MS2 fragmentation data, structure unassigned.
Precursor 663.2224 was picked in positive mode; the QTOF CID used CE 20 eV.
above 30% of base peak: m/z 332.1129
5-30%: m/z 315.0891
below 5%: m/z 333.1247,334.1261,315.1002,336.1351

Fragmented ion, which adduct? [2M+H]+
Molecular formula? C18H13N5O2
Which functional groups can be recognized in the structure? amide; nitrile; benzene ring; pyrazole
Best-matching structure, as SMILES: c1cc(C#N)cc(C(=O)Nc2ccc(-n3ccc(C(N)=O)n3)cc2)c1
